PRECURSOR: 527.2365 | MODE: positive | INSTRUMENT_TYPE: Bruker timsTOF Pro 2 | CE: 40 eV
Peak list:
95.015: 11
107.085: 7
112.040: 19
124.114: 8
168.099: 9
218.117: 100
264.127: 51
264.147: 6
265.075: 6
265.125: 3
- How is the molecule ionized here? [2M+H]+
- Composition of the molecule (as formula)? C14H17NO4
- Functional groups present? carboxylic acid; amide; pyrrolidine; furan
- What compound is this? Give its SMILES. O=C(O)C1CC2CCCCC2N1C(=O)c1ccco1
